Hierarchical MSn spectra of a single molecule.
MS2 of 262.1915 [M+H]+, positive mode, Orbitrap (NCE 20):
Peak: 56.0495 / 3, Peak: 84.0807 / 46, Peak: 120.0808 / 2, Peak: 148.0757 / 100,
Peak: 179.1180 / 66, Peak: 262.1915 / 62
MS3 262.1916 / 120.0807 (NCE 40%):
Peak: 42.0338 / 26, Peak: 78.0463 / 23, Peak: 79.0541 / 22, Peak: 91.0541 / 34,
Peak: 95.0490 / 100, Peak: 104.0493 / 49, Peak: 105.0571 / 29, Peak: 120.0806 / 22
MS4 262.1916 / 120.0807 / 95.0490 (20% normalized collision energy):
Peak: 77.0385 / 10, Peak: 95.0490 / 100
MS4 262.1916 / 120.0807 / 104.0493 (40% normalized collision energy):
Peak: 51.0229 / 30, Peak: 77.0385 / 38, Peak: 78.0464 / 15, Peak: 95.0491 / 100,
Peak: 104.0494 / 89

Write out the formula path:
C15H24N3O+, minus C7H14N2O gives C8H10N+, minus CH4 gives C7H6N+
{"formula": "C15H23N3O", "smiles": "CN(C)c1cccc(C(=O)N(C)C2CCNCC2)c1"}
